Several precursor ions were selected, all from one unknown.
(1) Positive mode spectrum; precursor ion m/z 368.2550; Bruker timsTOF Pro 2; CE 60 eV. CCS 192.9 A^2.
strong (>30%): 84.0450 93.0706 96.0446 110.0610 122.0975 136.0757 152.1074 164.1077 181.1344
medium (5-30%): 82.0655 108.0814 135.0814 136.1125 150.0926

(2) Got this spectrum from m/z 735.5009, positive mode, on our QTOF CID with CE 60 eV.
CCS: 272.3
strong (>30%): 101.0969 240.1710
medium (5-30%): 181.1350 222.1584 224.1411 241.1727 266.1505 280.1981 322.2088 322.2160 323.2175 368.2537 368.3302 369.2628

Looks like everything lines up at 367.2477 from 368.2550 as [M+H]+, 367.2468 from 735.5009 as [2M+H]+ neutral.
1. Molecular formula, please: C19H33N3O4
2. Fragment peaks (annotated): from the [M+H]+ precursor, 181.1344 C10H17N2O+; 164.1077 C10H14NO+; 136.0757 C8H10NO+; 96.0446 C5H6NO+; 84.0450 C4H6NO+
3. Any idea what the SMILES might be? CCCC(OCC)C(=O)N1CCC(C2NC(=O)CCC2NC(C)=O)CC1
